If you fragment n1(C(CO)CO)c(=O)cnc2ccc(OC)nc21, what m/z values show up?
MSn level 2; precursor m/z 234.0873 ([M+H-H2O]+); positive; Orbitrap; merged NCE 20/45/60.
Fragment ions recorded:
# m/z,Abundance
135.043,20
160.051,12
173.059,11
176.082,11
178.062,20
188.082,11
234.088,100
